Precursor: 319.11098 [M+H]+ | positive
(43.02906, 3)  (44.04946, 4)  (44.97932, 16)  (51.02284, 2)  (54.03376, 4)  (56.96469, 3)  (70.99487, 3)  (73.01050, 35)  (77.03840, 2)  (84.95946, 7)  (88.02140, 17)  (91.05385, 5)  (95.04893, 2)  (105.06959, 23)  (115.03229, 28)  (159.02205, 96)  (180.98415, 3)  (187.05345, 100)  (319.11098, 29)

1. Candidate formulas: C16H18N2O3S (-0.3 ppm), C11H21F2O6P (-2.1 ppm), C17H11FN6 (+2.5 ppm); 33 CHNOPSFCl formulas within 5 ppm
2. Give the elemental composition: C16H18N2O3S
3. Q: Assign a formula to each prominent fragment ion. 187.05345 C7H11N2O2S+; 159.02205 C5H7N2O2S+; 115.03229 C4H7N2S+; 105.06959 C8H9+; 91.05385 C7H7+; 54.03376 C3H4N+; 44.04946 C2H6N+
4. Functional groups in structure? ester, amide, benzene ring, thiazole
5. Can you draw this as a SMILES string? CCOC(=O)c1sc(NC(=O)CCc2ccccc2)nc1C
6. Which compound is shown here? ethyl 4-methyl-2-[(3-phenylpropanoyl)amino]-1,3-thiazole-5-carboxylate
7. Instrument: Orbitrap ID-X, MSn scans merged into one pseudo-MS2
8. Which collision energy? merged NCE 20/30/40/60
